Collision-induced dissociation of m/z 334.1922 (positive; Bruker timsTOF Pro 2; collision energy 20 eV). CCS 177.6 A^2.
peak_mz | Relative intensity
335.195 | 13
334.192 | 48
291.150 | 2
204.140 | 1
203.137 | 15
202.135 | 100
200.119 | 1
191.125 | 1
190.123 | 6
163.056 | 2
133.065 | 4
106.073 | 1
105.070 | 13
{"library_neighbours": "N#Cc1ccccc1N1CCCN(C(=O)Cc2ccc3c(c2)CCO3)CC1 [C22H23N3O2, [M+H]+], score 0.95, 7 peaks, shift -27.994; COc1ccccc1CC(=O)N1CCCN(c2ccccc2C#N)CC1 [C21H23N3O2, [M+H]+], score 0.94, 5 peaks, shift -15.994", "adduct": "[M+H]+", "candidate_formulas": "C13H25ClFN7 (+1.6 ppm), C21H23N3O (+2.4 ppm), C11H24FN9S (-3.1 ppm); 26 CHNOPSFCl formulas within 10 ppm", "formula": "C21H23N3O", "smiles": "C(#N)c1ccc(N2CCCN(C(=O)CCc3ccccc3)CC2)cc1"}
